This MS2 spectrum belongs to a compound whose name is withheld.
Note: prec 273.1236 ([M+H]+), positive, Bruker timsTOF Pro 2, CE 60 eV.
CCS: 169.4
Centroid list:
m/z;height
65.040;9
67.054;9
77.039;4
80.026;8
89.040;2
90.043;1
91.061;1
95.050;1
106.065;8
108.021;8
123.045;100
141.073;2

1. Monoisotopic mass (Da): 272.1161
2. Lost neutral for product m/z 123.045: C8H10N2O
3. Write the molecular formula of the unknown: C15H16N2O3
4. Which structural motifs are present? amide, benzene ring, furan
5. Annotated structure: CCc1ccc(C(=O)Nc2ccc(CC(N)=O)cc2)o1
